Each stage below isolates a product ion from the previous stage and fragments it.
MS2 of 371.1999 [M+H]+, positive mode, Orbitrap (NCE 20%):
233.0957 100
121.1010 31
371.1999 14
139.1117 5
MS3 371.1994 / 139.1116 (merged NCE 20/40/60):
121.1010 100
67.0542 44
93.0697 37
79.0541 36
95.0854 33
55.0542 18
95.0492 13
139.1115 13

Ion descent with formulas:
C18H31N2O4S+, minus C9H16N2O3S gives C9H15O+
Top-ranked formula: C18H30N2O4S
In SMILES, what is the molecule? O=C(CCC1CCCCC1)N1CCN(C(=O)C2CCS(=O)(=O)C2)CC1
